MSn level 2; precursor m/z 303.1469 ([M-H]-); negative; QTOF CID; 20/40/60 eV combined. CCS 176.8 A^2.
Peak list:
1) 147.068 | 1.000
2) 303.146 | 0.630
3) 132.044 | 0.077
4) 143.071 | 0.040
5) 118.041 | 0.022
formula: C15H20N4O3
smiles: Cc1cc2c(NCC(C(=O)O)C3CCOCC3)nccn2n1
